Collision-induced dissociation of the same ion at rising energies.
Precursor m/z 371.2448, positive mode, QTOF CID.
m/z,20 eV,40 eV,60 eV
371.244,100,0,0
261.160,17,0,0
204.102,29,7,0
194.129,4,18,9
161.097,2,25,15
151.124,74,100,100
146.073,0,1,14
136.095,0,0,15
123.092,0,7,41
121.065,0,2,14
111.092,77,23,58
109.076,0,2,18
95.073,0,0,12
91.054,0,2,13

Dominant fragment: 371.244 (C21H31N4O2+) at low energy, 151.124 (C9H15N2+) at high energy.
1. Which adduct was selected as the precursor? [M+H]+
2. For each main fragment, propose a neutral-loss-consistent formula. 261.160 C15H21N2O2+; 204.102 C12H14NO2+; 194.129 C10H16N3O+; 161.097 C11H13O+; 151.124 C9H15N2+; 146.073 C8H8N3+; 123.092 C7H11N2+; 121.065 C8H9O+
3. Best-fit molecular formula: C21H30N4O2
4. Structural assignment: CCC(NC(=O)N1CCC(c2ccc(OC)cc2)C1)c1c(C)nn(C)c1C
